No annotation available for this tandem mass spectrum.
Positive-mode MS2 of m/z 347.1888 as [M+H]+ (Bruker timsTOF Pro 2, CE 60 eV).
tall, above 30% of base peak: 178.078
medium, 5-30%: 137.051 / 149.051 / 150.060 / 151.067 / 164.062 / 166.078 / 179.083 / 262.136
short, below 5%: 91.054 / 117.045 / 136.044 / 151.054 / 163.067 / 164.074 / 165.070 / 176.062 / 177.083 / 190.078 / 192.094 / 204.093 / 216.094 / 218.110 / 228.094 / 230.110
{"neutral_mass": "346.1805", "formula": "C18H23FN4O2", "rdbe": "9", "groups": "amide; aniline nitrogen; benzene ring; piperidine; imidazole; aryl fluoride", "smiles": "N1(c2nc3c(F)cccc3n2C)CCC(C2OCCC2C(N)=O)CC1"}
